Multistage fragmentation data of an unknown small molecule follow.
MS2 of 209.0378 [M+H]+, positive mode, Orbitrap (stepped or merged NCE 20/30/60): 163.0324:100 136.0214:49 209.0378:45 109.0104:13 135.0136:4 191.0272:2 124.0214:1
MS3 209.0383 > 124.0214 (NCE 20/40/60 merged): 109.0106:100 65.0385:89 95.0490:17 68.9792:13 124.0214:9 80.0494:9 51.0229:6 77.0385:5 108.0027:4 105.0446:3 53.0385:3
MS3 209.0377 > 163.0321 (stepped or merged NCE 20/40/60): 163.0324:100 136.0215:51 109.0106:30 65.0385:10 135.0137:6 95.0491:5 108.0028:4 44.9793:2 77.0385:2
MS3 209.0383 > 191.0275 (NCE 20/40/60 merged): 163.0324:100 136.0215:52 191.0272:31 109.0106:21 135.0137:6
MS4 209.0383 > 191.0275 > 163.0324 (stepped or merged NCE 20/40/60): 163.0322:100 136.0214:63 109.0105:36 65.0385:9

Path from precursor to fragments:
C9H9N2O2S+ -(CH2O2)-> C8H7N2S+
C9H9N2O2S+ -(H2O)-> C9H7N2OS+ -(CO)-> C8H7N2S+
Question: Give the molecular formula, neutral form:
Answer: C9H8N2O2S
Question: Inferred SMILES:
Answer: O=C(O)CNc1nc2ccccc2s1
